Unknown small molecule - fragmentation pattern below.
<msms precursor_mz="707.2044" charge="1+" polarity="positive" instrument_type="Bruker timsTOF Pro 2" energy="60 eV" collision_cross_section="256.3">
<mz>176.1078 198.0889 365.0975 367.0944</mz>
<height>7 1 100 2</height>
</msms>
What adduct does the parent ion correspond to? [2M+Na]+
Which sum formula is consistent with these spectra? C15H22N2O3S2
Structure, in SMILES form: Cc1cc(C)cc(C(=O)NCCS(=O)(=O)N2CCSCC2)c1
Compound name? 3,5-dimethyl-N-[2-(thiomorpholine-4-sulfonyl)ethyl]benzamide
